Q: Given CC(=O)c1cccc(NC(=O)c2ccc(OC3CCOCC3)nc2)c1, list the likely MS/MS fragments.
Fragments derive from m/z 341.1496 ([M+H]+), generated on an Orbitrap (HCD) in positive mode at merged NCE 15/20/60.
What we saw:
43.018: 0.06 C2H3O+, 57.070: 0.03 C4H9+, 67.054: 0.06 C5H7+, 85.064: 0.06 C5H9O+, 94.065: 0.12 C6H8N+,
122.023: 0.52 C6H4NO2+, 215.081: 0.03 C12H11N2O2+, 257.092: 1.00 C14H13N2O3+, 341.148: 0.07 C19H21N2O4+
